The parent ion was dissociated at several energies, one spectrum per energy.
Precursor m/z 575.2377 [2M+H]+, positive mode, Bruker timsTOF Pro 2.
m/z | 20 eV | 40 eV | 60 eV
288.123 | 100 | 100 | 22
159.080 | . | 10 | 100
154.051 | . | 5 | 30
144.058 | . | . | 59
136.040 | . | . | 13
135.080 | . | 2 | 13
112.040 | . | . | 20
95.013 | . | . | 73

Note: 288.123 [C16H18NO4+] is the top peak at low CE, replaced by 159.080 [C11H11O+] once the energy is high.
{"fragments": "288.123 C16H18NO4+, 159.080 C11H11O+, 154.051 C7H8NO3+, 144.058 C10H8O+, 136.040 C7H6NO2+, 135.080 C9H11O+, 112.040 C5H6NO2+, 95.013 C5H3O2+", "formula": "C16H17NO4", "smiles": "O(C)c1cccc(C2CC(O)CN2C(=O)c2ccco2)c1"}
